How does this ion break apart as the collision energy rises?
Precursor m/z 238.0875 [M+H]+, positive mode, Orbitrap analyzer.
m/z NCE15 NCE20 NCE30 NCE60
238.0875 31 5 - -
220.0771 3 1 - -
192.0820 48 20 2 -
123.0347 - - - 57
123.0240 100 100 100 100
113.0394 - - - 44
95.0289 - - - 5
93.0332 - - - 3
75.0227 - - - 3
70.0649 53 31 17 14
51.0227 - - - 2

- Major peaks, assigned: 192.0820 C11H11FNO+; 123.0240 C7H4FO+; 70.0649 C4H8N+
- What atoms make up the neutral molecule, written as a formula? C12H12FNO3
- Connectivity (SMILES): O=C(O)C1CCCN1C(=O)c1ccc(F)cc1
